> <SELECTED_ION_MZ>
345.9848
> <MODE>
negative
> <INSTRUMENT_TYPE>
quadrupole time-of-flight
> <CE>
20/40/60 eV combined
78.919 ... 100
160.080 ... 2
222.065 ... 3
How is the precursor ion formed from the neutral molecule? [M-H]-
Suggest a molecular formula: C13H15BrClNO3
Annotate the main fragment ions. 78.919 Br-
Proposed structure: CN(Cc1cccc(Cl)c1Br)C(=O)C(C)(C)C(=O)O
